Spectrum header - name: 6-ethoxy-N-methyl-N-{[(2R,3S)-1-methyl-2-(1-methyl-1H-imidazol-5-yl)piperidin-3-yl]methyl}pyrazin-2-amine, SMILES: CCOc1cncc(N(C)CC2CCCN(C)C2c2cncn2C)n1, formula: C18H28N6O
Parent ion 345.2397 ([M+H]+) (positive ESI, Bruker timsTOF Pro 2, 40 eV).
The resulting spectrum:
166.098   100 (C8H12N3O+), 204.113   42 (C11H14N3O+), 110.097   35 (C7H12N+)
138.067   34 (C6H8N3O+), 232.145   16 (C13H18N3O+), 190.098   10 (C10H12N3O+)
176.083   8 (C9H10N3O+), 162.067   7 (C8H8N3O+), 83.061   5 (C4H7N2+)
148.051   4 (C7H6N3O+), 95.061   3 (C5H7N2+), 203.105   2
